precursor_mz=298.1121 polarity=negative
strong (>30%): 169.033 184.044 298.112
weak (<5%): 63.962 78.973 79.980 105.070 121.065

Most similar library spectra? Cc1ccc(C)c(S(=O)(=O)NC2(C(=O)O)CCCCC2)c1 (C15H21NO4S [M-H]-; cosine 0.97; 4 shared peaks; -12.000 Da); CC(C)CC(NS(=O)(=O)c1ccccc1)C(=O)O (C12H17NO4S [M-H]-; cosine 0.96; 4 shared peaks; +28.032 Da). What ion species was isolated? [M-H]-. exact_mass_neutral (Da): 299.1191. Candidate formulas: C14H21NO4S (+0.8 ppm), C12H18FN5OS (-7.5 ppm), C10H14F5N5 (+8.2 ppm), C13H24Cl2FNO (-8.4 ppm), C10H23ClN3O3P (+9.4 ppm); 30 CHNOPSFCl formulas within 10 ppm. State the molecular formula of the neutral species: C14H21NO4S. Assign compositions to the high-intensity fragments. 184.044 C8H10NO2S-, 169.033 C8H9O2S-, 105.070 C8H9-, 78.973 HNO2S-. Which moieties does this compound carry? carboxylic acid; sulfonamide; benzene ring. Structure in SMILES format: S(=O)(=O)(NC(CC(C)C)C(=O)O)c1ccccc1CC. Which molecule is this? (2S)-2-(2-ethylbenzenesulfonamido)-4-methylpentanoic acid. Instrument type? Bruker timsTOF Pro 2. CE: stepped 20/40/60 eV. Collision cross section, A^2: 178.0.
